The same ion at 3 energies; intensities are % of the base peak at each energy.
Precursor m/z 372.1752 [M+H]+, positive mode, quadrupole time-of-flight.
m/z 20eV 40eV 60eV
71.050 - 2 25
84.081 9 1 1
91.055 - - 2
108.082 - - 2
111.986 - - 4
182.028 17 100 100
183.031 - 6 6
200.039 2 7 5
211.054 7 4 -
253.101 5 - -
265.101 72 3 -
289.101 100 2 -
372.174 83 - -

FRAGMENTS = 265.101 C13H17N2O2S+, 182.028 C8H8NO2S+, 71.050 C4H7O+
FORMULA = C20H25N3O2S
SMILES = Cc1cccc(NC2CCN(C(=O)c3csc(C4CCCO4)n3)CC2)c1
NAME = N-(3-methylphenyl)-1-[2-(oxolan-2-yl)-1,3-thiazole-4-carbonyl]piperidin-4-amine
